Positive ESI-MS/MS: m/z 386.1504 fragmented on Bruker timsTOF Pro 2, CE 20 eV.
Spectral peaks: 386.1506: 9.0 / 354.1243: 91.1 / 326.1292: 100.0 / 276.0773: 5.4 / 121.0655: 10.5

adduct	[M+H]+
formula	C23H19N3O3
smiles	COC(C(=O)Nc1ccccc1-c1nc2ccccc2[nH]c1=O)c1ccccc1
name	2-methoxy-N-[2-(3-oxo-3,4-dihydroquinoxalin-2-yl)phenyl]-2-phenylacetamide
